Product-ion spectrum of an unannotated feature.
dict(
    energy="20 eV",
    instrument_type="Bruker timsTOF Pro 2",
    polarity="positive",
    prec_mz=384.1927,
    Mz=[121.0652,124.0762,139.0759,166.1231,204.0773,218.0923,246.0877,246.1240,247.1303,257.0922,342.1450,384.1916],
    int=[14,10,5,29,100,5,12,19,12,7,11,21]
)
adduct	[M+H]+
formula	C21H25N3O4
groups	amide, pyridine, morpholine, furan
smiles	CCc1ccc(C2COCCN2C(=O)c2cc(C)nc3onc(C(C)C)c23)o1
